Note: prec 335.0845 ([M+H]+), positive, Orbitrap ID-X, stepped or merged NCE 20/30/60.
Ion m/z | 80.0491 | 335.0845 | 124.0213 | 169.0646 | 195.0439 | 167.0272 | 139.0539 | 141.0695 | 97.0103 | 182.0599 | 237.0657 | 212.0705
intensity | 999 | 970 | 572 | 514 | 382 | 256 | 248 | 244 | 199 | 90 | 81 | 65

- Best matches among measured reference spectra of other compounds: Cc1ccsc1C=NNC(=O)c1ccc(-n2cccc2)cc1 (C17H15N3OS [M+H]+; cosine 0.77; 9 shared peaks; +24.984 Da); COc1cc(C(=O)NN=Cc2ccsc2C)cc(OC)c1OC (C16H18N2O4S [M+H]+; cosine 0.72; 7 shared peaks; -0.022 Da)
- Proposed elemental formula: C19H14N2O2S
- Main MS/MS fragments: 237.0657 C14H9N2O2+; 212.0705 C13H10NO2+; 195.0439 C13H7O2+; 182.0599 C12H8NO+; 169.0646 C12H9O+; 167.0272 C7H7N2OS+; 124.0213 C6H6NS+; 97.0103 C5H5S+
- Unsaturation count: 14
- Detected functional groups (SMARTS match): amide; benzene ring; furan; thiophene
- Structure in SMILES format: Cc1ccsc1C=NNC(=O)c1cc2c(ccc3ccccc32)o1
